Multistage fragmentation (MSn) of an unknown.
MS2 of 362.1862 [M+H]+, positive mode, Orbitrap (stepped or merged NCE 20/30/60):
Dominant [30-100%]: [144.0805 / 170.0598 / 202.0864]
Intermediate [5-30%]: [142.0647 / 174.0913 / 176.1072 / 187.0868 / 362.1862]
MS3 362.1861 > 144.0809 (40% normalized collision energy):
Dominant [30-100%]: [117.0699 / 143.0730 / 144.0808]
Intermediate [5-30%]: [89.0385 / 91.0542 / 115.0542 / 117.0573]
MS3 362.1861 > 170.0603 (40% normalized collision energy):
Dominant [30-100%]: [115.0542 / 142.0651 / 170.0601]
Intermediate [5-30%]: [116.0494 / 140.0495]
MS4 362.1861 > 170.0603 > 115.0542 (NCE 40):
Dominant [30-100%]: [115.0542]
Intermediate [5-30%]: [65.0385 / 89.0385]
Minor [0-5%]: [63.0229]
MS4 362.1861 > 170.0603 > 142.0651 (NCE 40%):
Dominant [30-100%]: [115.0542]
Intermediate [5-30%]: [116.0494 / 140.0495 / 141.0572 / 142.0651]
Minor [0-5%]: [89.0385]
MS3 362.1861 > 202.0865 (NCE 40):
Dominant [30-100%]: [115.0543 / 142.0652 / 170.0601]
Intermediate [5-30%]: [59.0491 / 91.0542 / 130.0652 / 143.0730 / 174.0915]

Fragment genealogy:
C22H24N3O2+ -(C12H14N2O2)-> C10H10N+
C22H24N3O2+ -(C11H16N2O)-> C11H8NO+ -(C2HNO)-> C9H7+
C22H24N3O2+ -(C11H16N2O)-> C11H8NO+ -(CO)-> C10H8N+
C22H24N3O2+ -(C10H12N2)-> C12H12NO2+
Formula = C22H23N3O2
Class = Indolecarboxylic acids and derivatives
Smiles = COCCn1c(C(=O)NCCc2c[nH]c3ccccc23)cc2ccccc21
